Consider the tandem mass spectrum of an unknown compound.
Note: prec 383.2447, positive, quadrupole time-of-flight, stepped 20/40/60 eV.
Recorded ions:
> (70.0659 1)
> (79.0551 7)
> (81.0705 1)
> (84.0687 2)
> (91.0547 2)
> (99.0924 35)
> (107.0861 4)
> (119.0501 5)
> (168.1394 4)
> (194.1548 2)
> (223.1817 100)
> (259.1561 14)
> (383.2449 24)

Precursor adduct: [M+H]+. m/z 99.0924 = C5H11N2+. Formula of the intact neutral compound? C22H30N4O2. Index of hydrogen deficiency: 10. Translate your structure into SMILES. Cc1ccccc1-c1nc(CN2CCN(C(=O)CCC3CCCC3)CC2)no1.
